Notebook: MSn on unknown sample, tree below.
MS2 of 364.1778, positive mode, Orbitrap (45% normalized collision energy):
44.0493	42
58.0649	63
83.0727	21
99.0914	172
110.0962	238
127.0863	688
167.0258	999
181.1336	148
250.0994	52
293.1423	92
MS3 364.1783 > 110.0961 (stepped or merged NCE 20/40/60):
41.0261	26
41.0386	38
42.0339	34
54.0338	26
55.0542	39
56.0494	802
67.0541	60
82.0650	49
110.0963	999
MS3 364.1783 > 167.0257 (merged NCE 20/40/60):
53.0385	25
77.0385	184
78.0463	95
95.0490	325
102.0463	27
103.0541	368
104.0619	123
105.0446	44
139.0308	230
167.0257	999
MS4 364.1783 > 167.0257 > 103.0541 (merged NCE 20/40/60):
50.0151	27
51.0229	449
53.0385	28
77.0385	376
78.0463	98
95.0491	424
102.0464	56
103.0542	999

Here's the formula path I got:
C19H27ClN3O2+ -(C12H15ClN2O2)-> C7H12N+
C19H27ClN3O2+ -(C10H19N3O)-> C9H8ClO+ -(CHClO)-> C8H7+
ADDUCT: [M+H]+
FORMULA: C19H26ClN3O2
SMILES: C1CN(C)C(=O)C1N1CCC(NC(=O)c2cc(C)c(C)cc2Cl)CC1
